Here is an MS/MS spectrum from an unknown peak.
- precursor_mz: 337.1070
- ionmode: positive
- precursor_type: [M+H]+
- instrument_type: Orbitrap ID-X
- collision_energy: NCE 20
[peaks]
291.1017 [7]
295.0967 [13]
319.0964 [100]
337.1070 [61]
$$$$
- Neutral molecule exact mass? 336.0998
- Formula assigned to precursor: C20H17O5+
- Can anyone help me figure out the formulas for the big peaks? 319.0964 C20H15O4+; 295.0967 C18H15O4+; 291.1017 C19H15O3+
- Propose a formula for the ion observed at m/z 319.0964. C20H15O4+
- Neutral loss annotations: H2O (water) to 319.0964
- MolecularFormula: C20H16O5
- What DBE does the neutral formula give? 13
- Superclass/class: Phenylpropanoids and polyketides > Angucyclines
- NP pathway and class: Polyketides > Polycyclic aromatic polyketides > Angucyclines
- functional_groups: ketone; alcohol; methoxy; benzene ring
- SMILES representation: COc1cccc2c1C(=O)c1ccc3c(c1C2=O)C(=O)CC(C)(O)C3
- What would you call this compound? 8-O-methyltetrangomycin
